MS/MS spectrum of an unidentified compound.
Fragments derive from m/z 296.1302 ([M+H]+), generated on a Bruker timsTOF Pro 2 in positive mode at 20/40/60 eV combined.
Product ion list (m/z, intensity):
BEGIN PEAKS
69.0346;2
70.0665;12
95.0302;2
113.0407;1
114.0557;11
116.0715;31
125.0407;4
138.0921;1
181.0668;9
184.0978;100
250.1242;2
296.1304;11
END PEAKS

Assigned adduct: [M+H]+. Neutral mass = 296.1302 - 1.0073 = 295.1229 Da.
Formula: C15H18FNO4, +3.2 ppm, RDBE 7 (one of 26 candidates at 10 ppm).
Key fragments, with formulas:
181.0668 C10H10FO2+, loss of C5H9NO2
125.0407 C7H6FO+, loss of C8H13NO3
116.0715 C5H10NO2+, loss of C10H9FO2
114.0557 C5H8NO2+, loss of C10H11FO2
70.0665 C4H8N+, loss of C11H11FO4; pyrrolinium (proline/pyrrolidine immonium)
With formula C15H18FNO4, the structure that explains the spectrum is O=C(O)C1CCCN1C(=O)CCCOc1cccc(F)c1.
